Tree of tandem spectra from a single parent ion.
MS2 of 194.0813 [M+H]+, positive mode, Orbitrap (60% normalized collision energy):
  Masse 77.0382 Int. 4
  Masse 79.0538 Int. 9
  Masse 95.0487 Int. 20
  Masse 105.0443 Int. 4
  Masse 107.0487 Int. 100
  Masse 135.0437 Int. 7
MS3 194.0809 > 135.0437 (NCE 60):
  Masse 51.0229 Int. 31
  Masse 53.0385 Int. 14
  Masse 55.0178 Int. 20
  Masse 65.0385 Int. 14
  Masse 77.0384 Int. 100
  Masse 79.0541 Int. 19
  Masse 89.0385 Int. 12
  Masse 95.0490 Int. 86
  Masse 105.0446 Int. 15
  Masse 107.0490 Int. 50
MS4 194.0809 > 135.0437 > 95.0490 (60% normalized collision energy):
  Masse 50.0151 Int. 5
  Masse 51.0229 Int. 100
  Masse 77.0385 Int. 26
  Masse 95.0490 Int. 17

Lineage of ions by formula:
C10H12NO3+ -(C2H5NO)-> C8H7O2+ -(C2O)-> C6H7O+
- What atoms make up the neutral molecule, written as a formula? C10H11NO3
- Annotation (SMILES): CC(=O)NCc1ccc(C(=O)O)cc1
- Which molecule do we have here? 4-(acetamidomethyl)benzoic acid
